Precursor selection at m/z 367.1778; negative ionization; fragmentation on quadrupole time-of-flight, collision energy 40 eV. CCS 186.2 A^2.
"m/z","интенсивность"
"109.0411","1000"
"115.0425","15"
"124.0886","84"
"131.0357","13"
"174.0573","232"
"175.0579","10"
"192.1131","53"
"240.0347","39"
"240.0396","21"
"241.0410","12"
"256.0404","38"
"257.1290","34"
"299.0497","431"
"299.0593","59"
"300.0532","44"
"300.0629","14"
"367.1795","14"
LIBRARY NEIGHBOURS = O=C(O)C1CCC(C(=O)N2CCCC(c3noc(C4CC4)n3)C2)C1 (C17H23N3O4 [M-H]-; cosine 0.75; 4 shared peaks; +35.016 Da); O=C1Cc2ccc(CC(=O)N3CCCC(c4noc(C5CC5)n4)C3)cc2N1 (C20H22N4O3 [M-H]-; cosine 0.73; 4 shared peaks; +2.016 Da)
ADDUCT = [M-H]-
NEUTRAL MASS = 368.1848
CANDIDATE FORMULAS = C20H24N4O3 (+0.6 ppm), C8H24F4N10S (+2.3 ppm), C14H25N8O2P (+3.4 ppm), C15H33ClN4S2 (+4.2 ppm); 58 CHNOPSFCl formulas within 10 ppm
FORMULA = C20H24N4O3
FRAGMENTS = 174.0573 C10H8NO2-, 124.0886 C6H10N3-, 109.0411 C5H5N2O-
SMILES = CC(=O)Nc1ccc(CC(=O)N2CCCC(c3noc(C4CC4)n3)C2)cc1
